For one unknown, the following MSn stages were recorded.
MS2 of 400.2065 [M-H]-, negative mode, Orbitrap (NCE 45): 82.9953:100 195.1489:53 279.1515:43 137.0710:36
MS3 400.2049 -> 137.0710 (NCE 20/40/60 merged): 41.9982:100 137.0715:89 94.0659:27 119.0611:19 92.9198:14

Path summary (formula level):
C22H30N3O2S- -(C15H21NOS)-> C7H9N2O-
FORMULA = C22H31N3O2S
SMILES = Cc1cc(C)c(C(=O)N2CCC(CC(=O)NC(c3cccs3)C(C)C)CC2)[nH]1
NAME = 2-[1-(3,5-DIMETHYL-1H-PYRROLE-2-CARBONYL)PIPERIDIN-4-YL]-N-[2-METHYL-1-(THIOPHEN-2-YL)PROPYL]ACETAMIDE
